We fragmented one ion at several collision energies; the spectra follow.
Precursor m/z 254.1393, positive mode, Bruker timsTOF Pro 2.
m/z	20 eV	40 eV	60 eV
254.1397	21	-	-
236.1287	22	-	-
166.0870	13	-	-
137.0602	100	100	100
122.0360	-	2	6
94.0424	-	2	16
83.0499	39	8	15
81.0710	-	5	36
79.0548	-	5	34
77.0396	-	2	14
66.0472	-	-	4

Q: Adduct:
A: [M+H]+
Q: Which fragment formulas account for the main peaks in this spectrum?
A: 236.1287 C13H18NO3+; 166.0870 C9H12NO2+; 137.0602 C8H9O2+; 94.0424 C6H6O+; 83.0499 C5H7O+; 81.0710 C6H9+; 79.0548 C6H7+; 77.0396 C6H5+
Q: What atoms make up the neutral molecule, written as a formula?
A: C13H19NO4
Q: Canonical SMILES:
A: CCc1oc(C(=O)NCC2(O)CCOC2)cc1C
